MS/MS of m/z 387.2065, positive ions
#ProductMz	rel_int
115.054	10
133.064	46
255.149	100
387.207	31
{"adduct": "[M+H]+", "candidate_formulas": "C25H26N2O2 (-0.5 ppm), C20H27ClN6 (+1.7 ppm), C12H31ClN8O2S (+3.4 ppm), C23H31O3P (-4.8 ppm); 37 CHNOPSFCl formulas within 5 ppm", "formula": "C25H26N2O2", "precursor_ion": "C25H27N2O2+", "smiles": "CCC(CC)(C1=NC2c3ccccc3CC2O1)C1=NC2c3ccccc3CC2O1", "instrument": "Orbitrap ID-X", "collision_energy": "NCE 30"}
